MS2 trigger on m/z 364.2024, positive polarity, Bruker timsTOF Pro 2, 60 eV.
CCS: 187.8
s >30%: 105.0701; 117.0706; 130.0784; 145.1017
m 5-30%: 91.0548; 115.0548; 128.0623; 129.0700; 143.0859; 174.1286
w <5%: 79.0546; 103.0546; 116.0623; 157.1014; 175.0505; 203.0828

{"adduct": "[M+H]+", "neutral_mass": "363.1947", "precursor_ion": "C22H26N3O2+", "fragments": "174.1286 C12H16N+, 145.1017 C11H13+, 143.0859 C11H11+, 130.0784 C10H10+, 129.0700 C10H9+, 117.0706 C9H9+, 105.0701 C8H9+, 91.0548 C7H7+", "diagnostic_ions": "91.0548 = benzyl/tropylium", "formula": "C22H25N3O2", "rdbe": "12", "groups": "carboxylic acid, tertiary amine, benzene ring, pyrrolidine, imidazole", "smiles": "CCn1c(CN2CCC(c3ccccc3C)C2)nc2cc(C(=O)O)ccc21", "name": "1-ethyl-2-{[3-(2-methylphenyl)pyrrolidin-1-yl]methyl}-1H-1,3-benzodiazole-5-carboxylic acid"}
